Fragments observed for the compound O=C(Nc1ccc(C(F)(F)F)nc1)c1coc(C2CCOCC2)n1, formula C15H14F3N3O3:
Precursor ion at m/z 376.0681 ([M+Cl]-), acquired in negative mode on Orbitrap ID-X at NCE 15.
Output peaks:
86.0242:2 330.0741:44 340.0914:100[C15H13F3N3O3-]
